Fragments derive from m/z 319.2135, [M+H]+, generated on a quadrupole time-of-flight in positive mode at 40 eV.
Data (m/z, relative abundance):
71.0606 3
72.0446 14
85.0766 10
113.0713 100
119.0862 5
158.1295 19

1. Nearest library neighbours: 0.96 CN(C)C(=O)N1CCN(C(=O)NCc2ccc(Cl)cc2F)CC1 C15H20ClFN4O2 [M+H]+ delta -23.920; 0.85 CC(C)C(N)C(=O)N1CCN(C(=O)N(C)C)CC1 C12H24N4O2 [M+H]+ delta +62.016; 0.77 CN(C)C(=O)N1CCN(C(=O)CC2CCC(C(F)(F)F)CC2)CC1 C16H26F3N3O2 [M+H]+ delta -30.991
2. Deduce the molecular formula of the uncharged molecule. C17H26N4O2
3. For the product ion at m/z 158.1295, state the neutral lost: C10H11NO
4. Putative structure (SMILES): Cc1cccc(CCNC(=O)N2CCN(C(=O)N(C)C)CC2)c1
